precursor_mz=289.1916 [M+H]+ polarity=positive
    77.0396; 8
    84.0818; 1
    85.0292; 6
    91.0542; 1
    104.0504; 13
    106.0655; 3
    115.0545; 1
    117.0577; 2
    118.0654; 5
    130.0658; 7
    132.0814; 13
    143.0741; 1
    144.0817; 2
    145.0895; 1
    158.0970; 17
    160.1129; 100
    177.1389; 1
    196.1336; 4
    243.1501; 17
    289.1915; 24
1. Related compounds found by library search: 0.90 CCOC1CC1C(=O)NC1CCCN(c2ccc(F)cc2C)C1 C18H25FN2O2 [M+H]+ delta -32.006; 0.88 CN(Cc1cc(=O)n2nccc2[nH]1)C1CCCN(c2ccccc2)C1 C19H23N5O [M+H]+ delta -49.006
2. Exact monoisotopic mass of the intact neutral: 288.1838
3. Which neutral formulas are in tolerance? C10H24N8S (-0.5 ppm), C17H24N2O2 (+1.9 ppm), C12H24F4N2O (+6.4 ppm); 10 CHNOPSFCl formulas within 10 ppm
4. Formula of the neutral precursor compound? C17H24N2O2
5. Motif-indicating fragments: 77.0396 = phenyl
6. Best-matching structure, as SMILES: CCOC1CC1C(=O)NC1CCCN(c2ccccc2)C1
7. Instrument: Bruker timsTOF Pro 2
8. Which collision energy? stepped 20/40/60 eV
9. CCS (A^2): 170.2
